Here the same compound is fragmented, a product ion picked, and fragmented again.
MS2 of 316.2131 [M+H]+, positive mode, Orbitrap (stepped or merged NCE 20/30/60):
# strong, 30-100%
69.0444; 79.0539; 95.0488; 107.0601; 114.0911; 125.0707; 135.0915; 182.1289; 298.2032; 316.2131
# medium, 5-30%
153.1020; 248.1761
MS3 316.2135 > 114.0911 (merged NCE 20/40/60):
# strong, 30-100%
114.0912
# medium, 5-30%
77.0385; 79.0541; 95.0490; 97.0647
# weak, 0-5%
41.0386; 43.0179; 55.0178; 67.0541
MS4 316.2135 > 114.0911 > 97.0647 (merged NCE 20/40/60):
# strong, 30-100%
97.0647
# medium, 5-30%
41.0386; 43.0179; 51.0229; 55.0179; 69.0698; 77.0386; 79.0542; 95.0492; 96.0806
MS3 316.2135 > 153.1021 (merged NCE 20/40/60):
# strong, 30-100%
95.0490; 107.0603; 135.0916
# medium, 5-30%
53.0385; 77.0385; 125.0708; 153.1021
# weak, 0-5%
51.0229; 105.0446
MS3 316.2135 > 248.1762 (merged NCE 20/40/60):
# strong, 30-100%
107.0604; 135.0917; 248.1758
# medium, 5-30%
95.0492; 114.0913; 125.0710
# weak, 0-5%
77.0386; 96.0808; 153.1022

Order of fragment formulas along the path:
C17H26N5O+ -(C11H14N4)-> C6H12NO+ -(H3N)-> C6H9O+
C17H26N5O+ -(C9H13N3)-> C8H13N2O+
C17H26N5O+ -(C3H4N2)-> C14H22N3O+
Question: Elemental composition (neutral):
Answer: C17H25N5O
Question: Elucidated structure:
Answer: OC1CC(Cn2cccn2)CC1NCc1cc(C2CCC2)[nH]n1
